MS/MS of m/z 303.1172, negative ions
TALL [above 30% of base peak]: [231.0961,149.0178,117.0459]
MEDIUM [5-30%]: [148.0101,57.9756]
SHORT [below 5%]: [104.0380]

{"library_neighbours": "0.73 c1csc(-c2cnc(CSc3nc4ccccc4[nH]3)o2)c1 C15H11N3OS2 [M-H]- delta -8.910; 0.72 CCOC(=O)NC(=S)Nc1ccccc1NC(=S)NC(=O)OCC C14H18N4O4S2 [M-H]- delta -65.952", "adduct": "[M-H]-", "formula": "C16H20N2O2S", "rdbe": "8", "smiles": "O=C(O)CCSc1nc2ccccc2n1C1CCCCC1", "instrument": "Orbitrap ID-X, MSn scans merged into one pseudo-MS2", "collision_energy": "merged NCE 15/20/40/60"}
